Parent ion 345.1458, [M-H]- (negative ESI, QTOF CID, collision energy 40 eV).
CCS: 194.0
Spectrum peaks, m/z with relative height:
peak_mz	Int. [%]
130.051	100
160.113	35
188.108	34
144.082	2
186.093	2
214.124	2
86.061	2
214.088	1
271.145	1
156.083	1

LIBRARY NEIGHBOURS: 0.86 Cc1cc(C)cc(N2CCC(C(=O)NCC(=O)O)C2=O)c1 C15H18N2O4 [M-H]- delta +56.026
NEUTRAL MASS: 346.1529
FORMULA: C18H22N2O5
FRAGMENTS: 188.108 C12H14NO-; 160.113 C11H14N-; 130.051 C5H8NO3-
SMILES: Cc1ccc(N2CCC(C(=O)N3CCOCC3C(=O)O)C2=O)cc1C
NAME: 4-[1-(3,4-dimethylphenyl)-2-oxopyrrolidine-3-carbonyl]morpholine-3-carboxylic acid
